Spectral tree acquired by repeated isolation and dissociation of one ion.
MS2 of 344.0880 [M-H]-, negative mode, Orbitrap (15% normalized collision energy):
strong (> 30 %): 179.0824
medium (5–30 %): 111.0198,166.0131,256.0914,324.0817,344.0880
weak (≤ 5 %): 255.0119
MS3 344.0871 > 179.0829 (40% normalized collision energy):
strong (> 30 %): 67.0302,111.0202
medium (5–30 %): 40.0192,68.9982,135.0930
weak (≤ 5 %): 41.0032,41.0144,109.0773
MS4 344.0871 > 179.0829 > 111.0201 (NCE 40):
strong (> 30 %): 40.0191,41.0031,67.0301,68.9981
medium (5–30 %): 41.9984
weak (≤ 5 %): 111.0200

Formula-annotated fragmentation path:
C17H15FN3O2S- -(C8H4FNS)-> C9H11N2O2- -(C5H8)-> C4H3N2O2-
Neutral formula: C17H16FN3O2S
Annotation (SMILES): N#Cc1ccc(F)c(CSc2nc(O)cc(=O)n2C2CCCC2)c1
